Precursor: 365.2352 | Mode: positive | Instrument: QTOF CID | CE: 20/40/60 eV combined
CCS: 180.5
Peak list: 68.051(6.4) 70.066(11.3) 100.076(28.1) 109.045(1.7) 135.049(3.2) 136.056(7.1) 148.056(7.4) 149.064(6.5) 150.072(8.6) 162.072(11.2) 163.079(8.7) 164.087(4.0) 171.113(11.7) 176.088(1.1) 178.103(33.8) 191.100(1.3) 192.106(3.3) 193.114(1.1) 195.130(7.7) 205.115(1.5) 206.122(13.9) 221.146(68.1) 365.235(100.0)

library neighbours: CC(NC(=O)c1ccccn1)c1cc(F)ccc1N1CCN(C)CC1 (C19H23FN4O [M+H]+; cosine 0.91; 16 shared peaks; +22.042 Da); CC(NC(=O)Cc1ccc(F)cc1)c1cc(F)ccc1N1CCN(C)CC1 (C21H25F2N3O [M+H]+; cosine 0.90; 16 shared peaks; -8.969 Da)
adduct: [M+H]+
formula: C19H29FN4O2
groups: amide, methoxy, secondary amine, tertiary amine, aniline nitrogen, benzene ring, piperazine
smiles: COC1CNC(C(=O)NC(C)c2cc(F)ccc2N2CCN(C)CC2)C1
